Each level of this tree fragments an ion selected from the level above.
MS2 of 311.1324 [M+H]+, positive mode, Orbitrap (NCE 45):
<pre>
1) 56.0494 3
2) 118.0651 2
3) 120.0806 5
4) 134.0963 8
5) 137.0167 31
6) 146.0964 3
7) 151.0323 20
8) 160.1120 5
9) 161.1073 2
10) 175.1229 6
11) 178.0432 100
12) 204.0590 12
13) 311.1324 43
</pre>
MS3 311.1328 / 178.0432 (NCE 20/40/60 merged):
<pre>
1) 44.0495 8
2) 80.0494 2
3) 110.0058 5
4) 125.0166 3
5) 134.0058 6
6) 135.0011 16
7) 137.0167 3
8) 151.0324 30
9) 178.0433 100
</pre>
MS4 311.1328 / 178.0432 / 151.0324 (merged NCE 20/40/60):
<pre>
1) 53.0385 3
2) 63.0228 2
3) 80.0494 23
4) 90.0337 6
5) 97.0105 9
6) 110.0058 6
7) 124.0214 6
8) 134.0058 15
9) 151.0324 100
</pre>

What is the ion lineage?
C17H19N4S+, minus C9H11N gives C8H8N3S+, minus CHN gives C7H7N2S+
1. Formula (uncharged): C17H18N4S
2. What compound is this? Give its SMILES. Cc1cccc(N2CCN(c3ncnc4ccsc34)CC2)c1
